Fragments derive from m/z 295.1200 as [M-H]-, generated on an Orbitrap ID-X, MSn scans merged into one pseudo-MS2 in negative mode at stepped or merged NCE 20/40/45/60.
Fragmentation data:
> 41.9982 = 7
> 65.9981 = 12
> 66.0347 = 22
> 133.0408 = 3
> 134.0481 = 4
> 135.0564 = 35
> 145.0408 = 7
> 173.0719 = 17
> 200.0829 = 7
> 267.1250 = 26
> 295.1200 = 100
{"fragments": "267.1250 C15H15N4O-, 200.0829 C11H10N3O-, 135.0564 C7H7N2O-, 66.0347 C4H4N-, 41.9982 CNO-", "neutral_losses": "CO (carbon monoxide) to 267.1250", "formula": "C16H16N4O2", "rdbe": "11", "smiles": "O=C(c1cc(=O)[nH]c(C2CC2)n1)N1CCCc2ncccc21"}
